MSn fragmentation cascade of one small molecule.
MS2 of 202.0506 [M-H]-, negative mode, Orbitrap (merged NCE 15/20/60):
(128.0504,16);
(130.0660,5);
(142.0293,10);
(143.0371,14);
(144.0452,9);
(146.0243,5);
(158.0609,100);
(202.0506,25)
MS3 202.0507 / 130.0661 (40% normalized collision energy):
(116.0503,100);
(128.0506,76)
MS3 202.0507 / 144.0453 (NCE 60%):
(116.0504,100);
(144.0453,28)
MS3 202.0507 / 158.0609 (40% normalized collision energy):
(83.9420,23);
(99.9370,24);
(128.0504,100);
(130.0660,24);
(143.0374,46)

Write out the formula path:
C11H8NO3-, minus C2O3 gives C9H8N-
C11H8NO3-, minus C2H2O2 gives C9H6NO-
C11H8NO3-, minus CO2 gives C10H8NO-
1. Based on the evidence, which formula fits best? C11H9NO3
2. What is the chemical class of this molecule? Quinolines and derivatives / Quinoline carboxylic acids
3. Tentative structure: OC(=O)c1ccnc2ccc(OC)cc12
4. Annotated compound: Quininic acid
5. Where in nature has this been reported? Abutilon theophrasti
